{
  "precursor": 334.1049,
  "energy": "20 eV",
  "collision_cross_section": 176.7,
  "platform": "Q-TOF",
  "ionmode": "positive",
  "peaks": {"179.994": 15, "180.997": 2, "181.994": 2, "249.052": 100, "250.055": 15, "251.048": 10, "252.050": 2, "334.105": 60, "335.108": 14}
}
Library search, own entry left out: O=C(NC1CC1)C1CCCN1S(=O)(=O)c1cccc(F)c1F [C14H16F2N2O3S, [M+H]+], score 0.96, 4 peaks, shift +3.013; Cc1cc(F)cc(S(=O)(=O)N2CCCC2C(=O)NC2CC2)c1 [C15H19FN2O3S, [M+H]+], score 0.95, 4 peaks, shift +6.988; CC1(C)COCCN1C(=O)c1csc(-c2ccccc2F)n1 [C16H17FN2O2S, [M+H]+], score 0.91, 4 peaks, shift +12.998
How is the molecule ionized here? [M+H]+
Candidate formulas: C16H19N3OS2 (+2.0 ppm), C10H22Cl2FN5S (+5.8 ppm), C10H16ClN7O4 (+7.2 ppm); 70 CHNOPSFCl formulas within 10 ppm
Formula: C16H19N3OS2
Any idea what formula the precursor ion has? C16H20N3OS2+
Interpreted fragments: 249.052 C12H13N2S2+; 179.994 C8H6NS2+
Structural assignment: c1(CN2CCCC2C(=O)NC2CC2)csc(-c2ccsc2)n1
Compound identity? N-cyclopropyl-1-{[2-(thiophen-3-yl)-1,3-thiazol-4-yl]methyl}pyrrolidine-2-carboxamide
